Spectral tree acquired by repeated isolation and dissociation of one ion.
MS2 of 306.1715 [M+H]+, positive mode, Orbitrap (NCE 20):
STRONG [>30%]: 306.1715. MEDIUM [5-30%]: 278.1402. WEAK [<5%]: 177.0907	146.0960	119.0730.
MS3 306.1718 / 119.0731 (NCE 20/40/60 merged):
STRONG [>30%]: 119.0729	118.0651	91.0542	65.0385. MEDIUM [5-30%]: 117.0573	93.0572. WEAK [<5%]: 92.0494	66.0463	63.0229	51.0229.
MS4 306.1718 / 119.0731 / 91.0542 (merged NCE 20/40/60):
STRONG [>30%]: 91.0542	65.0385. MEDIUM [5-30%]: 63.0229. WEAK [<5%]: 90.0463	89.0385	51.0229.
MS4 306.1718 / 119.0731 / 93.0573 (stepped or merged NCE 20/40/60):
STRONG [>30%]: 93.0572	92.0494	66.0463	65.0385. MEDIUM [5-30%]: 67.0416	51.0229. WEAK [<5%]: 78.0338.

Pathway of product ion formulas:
C18H20N5+, minus C10H11N4 gives C8H9N+, minus CH2N gives C7H7+
C18H20N5+, minus C10H11N4 gives C8H9N+, minus C2H2 gives C6H7N+
1. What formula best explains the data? C18H19N5
2. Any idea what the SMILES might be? c1cc(NCc2ccc(C3CCC3)nc2)cc(-c2ncn[nH]2)c1
